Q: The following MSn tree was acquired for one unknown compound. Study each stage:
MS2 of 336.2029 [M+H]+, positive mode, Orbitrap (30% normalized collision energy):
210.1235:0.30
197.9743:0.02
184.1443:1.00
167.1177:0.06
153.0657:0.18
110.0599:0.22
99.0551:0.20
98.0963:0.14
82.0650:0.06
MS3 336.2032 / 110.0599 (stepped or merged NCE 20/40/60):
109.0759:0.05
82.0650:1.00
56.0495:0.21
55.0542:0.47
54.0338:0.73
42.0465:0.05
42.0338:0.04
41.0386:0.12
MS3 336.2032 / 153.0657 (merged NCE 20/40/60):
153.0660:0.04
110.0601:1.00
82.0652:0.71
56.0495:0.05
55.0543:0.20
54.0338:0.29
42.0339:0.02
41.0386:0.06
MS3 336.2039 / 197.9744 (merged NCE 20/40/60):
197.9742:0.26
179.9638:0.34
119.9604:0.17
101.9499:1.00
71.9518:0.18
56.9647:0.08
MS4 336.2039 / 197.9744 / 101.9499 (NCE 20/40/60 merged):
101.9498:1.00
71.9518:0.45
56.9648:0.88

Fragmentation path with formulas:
C16H26N5O3+, minus C10H18N4O2 gives C6H8NO+
C16H26N5O3+, minus C9H17N3O gives C7H9N2O2+
formula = C16H25N5O3
smiles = CCc1nc(CNC(=O)N2CCC(CN3CCNC3=O)CC2)co1
name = N-[(2-ethyl-1,3-oxazol-4-yl)methyl]-4-[(2-oxoimidazolidin-1-yl)methyl]piperidine-1-carboxamide
